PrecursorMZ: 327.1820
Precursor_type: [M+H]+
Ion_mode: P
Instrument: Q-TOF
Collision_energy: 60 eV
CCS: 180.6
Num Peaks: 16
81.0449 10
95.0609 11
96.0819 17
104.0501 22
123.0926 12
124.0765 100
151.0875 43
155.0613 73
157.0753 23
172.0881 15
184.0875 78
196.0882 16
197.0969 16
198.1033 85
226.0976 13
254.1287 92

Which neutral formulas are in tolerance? C18H22N4O2 (+1.4 ppm), C14H27FO7 (+2.0 ppm), C16H32Cl2O2 (-9.8 ppm); 34 CHNOPSFCl formulas within 10 ppm
Anyone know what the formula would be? C18H22N4O2
Assign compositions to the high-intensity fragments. 254.1287 C15H16N3O+, 198.1033 C12H12N3+, 184.0875 C11H10N3+, 157.0753 C10H9N2+, 155.0613 C10H7N2+, 151.0875 C8H11N2O+, 124.0765 C7H10NO+, 96.0819 C6H10N+
If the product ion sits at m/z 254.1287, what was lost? C3H7NO
Ring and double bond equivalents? 10
Which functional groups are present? amide, alcohol, benzene ring, piperidine, pyrimidine
Suggested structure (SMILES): CNC(=O)CC1(O)CCCN(c2ccnc(-c3ccccc3)n2)C1
